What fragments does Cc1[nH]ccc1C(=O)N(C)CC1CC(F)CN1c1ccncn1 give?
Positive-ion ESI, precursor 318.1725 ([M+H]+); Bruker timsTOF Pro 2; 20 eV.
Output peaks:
108.0449|236 = C6H6NO+
180.0933|54 = C9H11FN3+
211.1360|1000 = C10H16FN4+
318.1728|794 = C16H21FN5O+
